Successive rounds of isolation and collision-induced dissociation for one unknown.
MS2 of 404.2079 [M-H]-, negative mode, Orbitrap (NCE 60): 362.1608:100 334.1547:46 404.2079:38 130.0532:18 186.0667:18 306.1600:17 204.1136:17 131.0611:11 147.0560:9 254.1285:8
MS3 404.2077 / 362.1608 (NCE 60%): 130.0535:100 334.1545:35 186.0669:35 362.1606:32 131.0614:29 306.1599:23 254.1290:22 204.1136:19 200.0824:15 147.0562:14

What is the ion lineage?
C23H26N5O2-, minus C3H6 gives C20H20N5O2-
1. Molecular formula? C23H27N5O2
2. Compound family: Organoheterocyclic compounds > Piperidines > N-acylpiperidines
3. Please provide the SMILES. O=C1CC2(CCN(C(=O)c3ccc4nc(C)[nH]c4c3)CC2)Cc2cnn(C(C)C)c21
